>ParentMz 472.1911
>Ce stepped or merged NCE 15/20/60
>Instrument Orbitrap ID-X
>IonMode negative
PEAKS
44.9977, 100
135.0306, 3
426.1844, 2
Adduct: [M+HCOO]-
Formula: C23H29N3O3S
Groups: sulfonamide, urea, benzene ring
Smiles: CN(C)S(=O)(=O)c1cccc2c1CCN(C(=O)NCC1(Cc3ccccc3)CC1)C2
